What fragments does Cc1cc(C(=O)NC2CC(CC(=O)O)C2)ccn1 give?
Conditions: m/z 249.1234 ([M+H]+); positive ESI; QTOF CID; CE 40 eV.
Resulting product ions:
m/z (Th)	Relative intensity	label
92.0505	0.04	C6H6N+
93.0581	0.38	C6H7N+
94.0656	0.08	C6H8N+
107.0742	0.03
108.0815	0.29
118.0658	0.03
135.0923	1.00	C8H11N2+
136.0766	0.02
137.0722	0.07	C7H9N2O+
163.0874	0.10	C9H11N2O+
249.1252	0.02	C13H17N2O3+
